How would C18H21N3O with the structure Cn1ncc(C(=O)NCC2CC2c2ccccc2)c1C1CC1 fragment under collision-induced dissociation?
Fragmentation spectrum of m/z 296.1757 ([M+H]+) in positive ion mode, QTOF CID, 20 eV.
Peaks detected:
strong (>30%): 149.0718
medium (5-30%): 121.0749 131.0862 132.0912 178.0974 296.1721
CCS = 176.1
